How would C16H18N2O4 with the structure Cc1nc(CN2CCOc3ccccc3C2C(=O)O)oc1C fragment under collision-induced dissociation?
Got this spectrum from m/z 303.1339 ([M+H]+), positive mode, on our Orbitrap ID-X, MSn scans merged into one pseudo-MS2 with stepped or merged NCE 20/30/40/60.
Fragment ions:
intense (>30%) | 110.060 [C6H8NO+], 148.076 [C9H10NO+], 43.018 [C2H3O+]
moderate (5-30%) | 69.033, 257.128 [C15H17N2O2+], 194.081 [C10H12NO3+], 42.034 [C2H4N+], 68.049 [C4H6N+], 178.086 [C10H12NO2+], 303.134 [C16H19N2O4+], 206.081 [C11H12NO3+], 95.049 [C6H7O+]
